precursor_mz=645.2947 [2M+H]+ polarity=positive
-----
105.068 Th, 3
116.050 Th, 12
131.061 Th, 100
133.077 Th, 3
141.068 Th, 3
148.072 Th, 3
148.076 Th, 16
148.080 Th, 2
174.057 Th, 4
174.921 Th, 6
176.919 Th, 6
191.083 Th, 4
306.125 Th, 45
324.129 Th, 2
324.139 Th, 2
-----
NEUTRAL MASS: 322.1430
FORMULA: C18H18N4O2
PRECURSOR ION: C36H37N8O4+
SMILES: N#Cc1ccc(CNC(=O)NCCc2cccc(C(N)=O)c2)cc1
INSTRUMENT: Bruker timsTOF Pro 2
COLLISION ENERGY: 60 eV
CCS: 227.8
